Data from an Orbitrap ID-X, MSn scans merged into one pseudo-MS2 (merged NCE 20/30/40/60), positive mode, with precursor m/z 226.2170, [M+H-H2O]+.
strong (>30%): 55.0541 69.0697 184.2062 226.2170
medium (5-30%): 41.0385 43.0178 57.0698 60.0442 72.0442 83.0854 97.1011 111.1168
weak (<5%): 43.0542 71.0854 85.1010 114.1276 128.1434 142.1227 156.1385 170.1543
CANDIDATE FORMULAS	C14H29NO2 (+1.9 ppm)
FORMULA	C14H29NO2
FRAGMENTS	184.2062 C12H26N+, 69.0697 C5H9+, 55.0541 C4H7+
DIAGNOSTIC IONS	57.0698 = butyl cation
GROUPS	amide; alcohol; long alkyl chain
NAME	N-(10-hydroxy-10-methylundecyl)acetamide
SMILES	CC(=O)NCCCCCCCCCC(C)(C)O
